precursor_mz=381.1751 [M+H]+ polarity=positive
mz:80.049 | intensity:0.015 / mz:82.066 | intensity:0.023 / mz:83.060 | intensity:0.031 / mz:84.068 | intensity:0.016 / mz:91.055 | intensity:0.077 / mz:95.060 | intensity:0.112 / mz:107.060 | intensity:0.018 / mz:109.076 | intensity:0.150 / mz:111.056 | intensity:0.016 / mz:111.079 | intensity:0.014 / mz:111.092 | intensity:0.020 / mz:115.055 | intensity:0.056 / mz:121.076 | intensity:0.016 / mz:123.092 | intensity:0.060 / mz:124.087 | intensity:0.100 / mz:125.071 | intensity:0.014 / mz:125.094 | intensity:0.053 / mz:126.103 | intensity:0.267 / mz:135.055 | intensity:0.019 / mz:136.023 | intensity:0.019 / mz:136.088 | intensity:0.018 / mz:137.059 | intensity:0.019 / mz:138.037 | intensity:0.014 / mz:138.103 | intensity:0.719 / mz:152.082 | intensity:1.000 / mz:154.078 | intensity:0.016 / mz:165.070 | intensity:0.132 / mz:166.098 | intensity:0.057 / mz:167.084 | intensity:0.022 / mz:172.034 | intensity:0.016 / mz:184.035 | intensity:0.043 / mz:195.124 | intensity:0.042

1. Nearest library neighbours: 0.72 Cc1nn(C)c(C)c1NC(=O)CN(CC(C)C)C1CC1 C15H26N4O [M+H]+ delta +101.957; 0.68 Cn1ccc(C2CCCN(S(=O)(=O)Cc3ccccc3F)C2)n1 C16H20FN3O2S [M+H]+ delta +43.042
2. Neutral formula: C21H24N4OS
3. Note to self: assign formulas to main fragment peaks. 166.098 C8H12N3O+, 152.082 C7H10N3O+, 138.103 C7H12N3+, 126.103 C6H12N3+, 124.087 C6H10N3+, 109.076 C6H9N2+, 95.060 C5H7N2+, 91.055 C7H7+
4. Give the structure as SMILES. Cc1nn(C)c(C)c1NC(=O)CN1CCc2sccc2C1c1ccccc1
5. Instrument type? Bruker timsTOF Pro 2
6. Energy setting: 60 eV
7. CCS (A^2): 190.7
